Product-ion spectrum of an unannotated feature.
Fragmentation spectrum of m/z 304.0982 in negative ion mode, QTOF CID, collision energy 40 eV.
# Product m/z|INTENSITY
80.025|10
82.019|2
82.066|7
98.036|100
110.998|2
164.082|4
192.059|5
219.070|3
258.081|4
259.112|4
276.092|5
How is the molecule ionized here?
[M-H]-
From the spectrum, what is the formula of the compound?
C14H16ClN5O
Resolved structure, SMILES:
O=C(Cn1cnnn1)NC1(c2cccc(Cl)c2)CCCC1
Which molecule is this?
N-[1-(3-chlorophenyl)cyclopentyl]-2-(1H-1,2,3,4-tetrazol-1-yl)acetamide
